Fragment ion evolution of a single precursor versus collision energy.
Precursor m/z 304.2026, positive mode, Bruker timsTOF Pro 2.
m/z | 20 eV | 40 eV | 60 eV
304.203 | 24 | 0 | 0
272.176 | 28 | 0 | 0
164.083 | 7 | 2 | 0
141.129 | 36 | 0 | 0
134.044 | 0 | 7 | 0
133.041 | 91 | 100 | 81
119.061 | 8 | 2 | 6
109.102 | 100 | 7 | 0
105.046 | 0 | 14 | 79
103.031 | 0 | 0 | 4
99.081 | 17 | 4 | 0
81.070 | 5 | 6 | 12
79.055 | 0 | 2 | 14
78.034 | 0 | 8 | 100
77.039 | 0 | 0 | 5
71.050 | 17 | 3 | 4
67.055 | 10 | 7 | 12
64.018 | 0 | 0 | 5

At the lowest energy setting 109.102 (C8H13+) is the base peak; at the highest, 78.034 (C5H4N+) is.
Adduct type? [M+H]+
For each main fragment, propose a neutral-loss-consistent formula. 272.176 C16H22N3O+, 141.129 C9H17O+, 133.041 C7H5N2O+, 109.102 C8H13+, 105.046 C6H5N2+, 99.081 C6H11O+, 81.070 C6H9+, 79.055 C6H7+
Formula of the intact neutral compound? C17H25N3O2
Structure, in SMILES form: CCC1(CC)C(OC)CC1N(C)C(=O)c1cc(C#N)cn1C
Proposed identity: 4-cyano-N-(2,2-diethyl-3-methoxycyclobutyl)-N,1-dimethyl-1H-pyrrole-2-carboxamide
